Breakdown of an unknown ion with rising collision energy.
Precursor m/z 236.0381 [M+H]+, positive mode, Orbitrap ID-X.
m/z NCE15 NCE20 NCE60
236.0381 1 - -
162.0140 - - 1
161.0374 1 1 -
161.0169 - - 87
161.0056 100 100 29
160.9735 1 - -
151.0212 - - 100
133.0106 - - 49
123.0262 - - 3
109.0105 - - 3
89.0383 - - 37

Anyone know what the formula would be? C11H9NO3S
Which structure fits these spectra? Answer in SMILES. O=C(O)CNC(=O)c1ccc2sccc2c1
